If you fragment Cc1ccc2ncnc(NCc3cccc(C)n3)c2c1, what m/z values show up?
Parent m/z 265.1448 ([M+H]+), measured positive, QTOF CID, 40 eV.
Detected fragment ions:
77.0394,19
79.0550,23
94.0656,4
106.0656,100
121.0766,9
123.0923,5
143.0611,3
145.0770,23
172.0873,7
233.0948,3
248.1188,13
265.1462,9
